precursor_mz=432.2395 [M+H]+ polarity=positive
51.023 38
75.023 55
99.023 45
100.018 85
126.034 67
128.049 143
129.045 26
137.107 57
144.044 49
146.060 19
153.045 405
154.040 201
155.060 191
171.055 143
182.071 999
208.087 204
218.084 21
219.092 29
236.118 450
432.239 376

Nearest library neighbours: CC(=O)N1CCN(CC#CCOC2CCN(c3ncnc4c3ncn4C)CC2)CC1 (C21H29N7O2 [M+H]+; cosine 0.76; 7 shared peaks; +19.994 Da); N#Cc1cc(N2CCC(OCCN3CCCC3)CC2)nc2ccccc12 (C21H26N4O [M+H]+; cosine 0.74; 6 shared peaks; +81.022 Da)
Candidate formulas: C25H29N5O2 (+0.2 ppm), C22H33ClF3N3 (+1.7 ppm), C19H39F2NO3S2 (-4.0 ppm), C19H40Cl2FN3S (+4.2 ppm); 45 CHNOPSFCl formulas within 5 ppm
Neutral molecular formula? C25H29N5O2
Moieties: amide, tertiary amine, nitrile, benzene ring, pyridine, piperidine, piperazine
Give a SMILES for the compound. CC(=O)N1CCN(CC#CCOC2CCN(c3nc4ccccc4cc3C#N)CC2)CC1
Which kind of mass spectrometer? Orbitrap ID-X, MSn scans merged into one pseudo-MS2
Which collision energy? merged NCE 20/40/45/60
